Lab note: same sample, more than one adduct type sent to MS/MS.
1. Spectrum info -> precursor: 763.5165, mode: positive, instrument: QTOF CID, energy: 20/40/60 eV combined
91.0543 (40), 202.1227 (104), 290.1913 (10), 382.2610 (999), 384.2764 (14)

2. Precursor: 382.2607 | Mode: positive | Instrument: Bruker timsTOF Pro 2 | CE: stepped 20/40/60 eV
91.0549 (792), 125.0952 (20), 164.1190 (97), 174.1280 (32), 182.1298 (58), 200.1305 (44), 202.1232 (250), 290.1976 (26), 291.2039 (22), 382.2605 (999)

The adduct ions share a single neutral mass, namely 381.2546 from 763.5165 as [2M+H]+; 381.2534 from 382.2607 as [M+H]+.
Anyone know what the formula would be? C22H31N5O. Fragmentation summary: from the [2M+H]+ precursor, 382.2610 C22H32N5O+, 202.1227 C13H16NO+, 91.0543 C7H7+. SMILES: CC(C)c1nnc2n1CC(NC(=O)C1CCN(Cc3ccccc3)CC1)CC2. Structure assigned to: 1-benzyl-N-[3-(propan-2-yl)-5H,6H,7H,8H-[1,2,4]triazolo[4,3-a]pyridin-6-yl]piperidine-4-carboxamide.
